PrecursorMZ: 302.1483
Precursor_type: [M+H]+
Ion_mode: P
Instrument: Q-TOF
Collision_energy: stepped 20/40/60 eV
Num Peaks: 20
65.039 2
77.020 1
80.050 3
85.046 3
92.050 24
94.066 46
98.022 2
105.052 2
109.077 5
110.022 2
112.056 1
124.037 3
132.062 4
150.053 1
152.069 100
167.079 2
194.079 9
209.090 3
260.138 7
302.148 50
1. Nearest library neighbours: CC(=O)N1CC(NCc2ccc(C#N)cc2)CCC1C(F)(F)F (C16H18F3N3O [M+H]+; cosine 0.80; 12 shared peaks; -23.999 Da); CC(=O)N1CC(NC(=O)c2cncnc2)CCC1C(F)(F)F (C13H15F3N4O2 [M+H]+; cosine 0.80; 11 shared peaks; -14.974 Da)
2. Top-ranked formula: C14H18F3N3O
3. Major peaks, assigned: 260.138 C12H17F3N3+, 194.079 C8H11F3NO+, 152.069 C6H9F3N+, 132.062 C6H8F2N+, 124.037 C4H5F3N+
4. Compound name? 1-(5-{[(pyridin-3-yl)methyl]amino}-2-(trifluoromethyl)piperidin-1-yl)ethan-1-one
5. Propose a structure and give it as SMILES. CC(=O)N1CC(NCc2cccnc2)CCC1C(F)(F)F
